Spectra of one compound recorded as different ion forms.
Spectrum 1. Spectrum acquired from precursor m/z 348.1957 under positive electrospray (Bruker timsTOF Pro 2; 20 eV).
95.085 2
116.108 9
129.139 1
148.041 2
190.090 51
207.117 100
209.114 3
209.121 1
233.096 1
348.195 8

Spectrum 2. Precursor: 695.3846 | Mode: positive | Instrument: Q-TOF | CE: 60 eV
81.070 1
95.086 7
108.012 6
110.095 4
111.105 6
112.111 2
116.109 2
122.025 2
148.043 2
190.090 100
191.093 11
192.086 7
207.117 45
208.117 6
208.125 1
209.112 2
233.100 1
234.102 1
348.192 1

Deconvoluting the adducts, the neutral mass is 347.1884 from 348.1957 as [M+H]+; 347.1887 from 695.3846 as [2M+H]+.
FORMULA	C15H29N3O4S
FRAGMENTS	from the [2M+H]+ precursor, 190.090 C8H16NO2S+; 111.105 C7H13N+; 110.095 C7H12N+; 108.012 C2H6NO2S+; 95.086 C7H11+
SMILES	CCC1CN(S(C)(=O)=O)CCC1NC(=O)NC1CCC(O)CC1
